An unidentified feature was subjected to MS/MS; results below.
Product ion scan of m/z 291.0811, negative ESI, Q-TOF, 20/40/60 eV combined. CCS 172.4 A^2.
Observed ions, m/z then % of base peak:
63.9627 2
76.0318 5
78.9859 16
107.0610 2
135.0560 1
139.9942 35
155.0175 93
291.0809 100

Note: [M-H]- assumed; M = 291.0811 + 1.0073 = 292.0884 Da.
formula_candidates=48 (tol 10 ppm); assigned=C14H16N2O3S; error=+0.7 ppm; rdbe=8
With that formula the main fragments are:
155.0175 C7H7O2S-, loss of C7H8N2O
139.9942 C6H4O2S-, loss of C8H11N2O
78.9859 CH3O2S-, loss of C13H12N2O
76.0318 C6H4-, loss of C8H11N2O3S
Cleaved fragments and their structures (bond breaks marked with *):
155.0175 *c1ccc(S(C)(=O)=O)cc1
139.9942 *c1ccc(S(*)(=O)=O)cc1
78.9859 *S(C)(=O)=O
76.0318 *c1ccc(*)cc1
This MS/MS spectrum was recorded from CS(=O)(=O)c1ccc(C(=O)NCc2cccn2C)cc1, which has the formula C14H16N2O3S.
